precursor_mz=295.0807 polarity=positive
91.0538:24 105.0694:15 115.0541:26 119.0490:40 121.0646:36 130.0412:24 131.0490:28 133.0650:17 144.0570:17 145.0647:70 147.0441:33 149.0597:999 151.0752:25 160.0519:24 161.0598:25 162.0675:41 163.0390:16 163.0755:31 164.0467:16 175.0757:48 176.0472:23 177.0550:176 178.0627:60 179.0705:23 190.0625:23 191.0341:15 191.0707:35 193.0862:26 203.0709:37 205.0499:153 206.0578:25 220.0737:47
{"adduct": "[M+H]+", "formula": "C14H14O7", "fragments": "205.0499 C11H9O4+, 177.0550 C10H9O3+, 149.0597 C9H9O2+", "smiles": "C(O)(Cc1cc2cc(OC)cc(OC)c2c(=O)o1)C(=O)O", "instrument": "Orbitrap ID-X", "collision_energy": "60% (normalized)"}
